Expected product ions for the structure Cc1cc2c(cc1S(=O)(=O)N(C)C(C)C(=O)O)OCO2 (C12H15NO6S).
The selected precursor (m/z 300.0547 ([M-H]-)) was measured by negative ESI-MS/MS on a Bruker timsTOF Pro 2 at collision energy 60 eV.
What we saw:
strong (>30%): 105.035
medium (5-30%): 77.040 107.051 135.045
weak (<5%): 79.019 93.997 134.038
CCS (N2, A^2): 165.8
